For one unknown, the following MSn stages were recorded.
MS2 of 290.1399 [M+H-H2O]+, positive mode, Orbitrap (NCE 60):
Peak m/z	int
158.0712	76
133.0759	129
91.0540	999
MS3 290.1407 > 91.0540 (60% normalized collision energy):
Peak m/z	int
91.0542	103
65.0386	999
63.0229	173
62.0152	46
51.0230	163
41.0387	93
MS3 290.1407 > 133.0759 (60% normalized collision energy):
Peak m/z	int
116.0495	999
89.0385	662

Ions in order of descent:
C17H16N5+ -(C10H9N5)-> C7H7+
Question: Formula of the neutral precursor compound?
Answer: C17H17N5O
Question: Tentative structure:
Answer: Nc1nc(NCc2ccccc2)nc(-c2ccccc2CO)n1
Question: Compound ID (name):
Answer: Ogerin
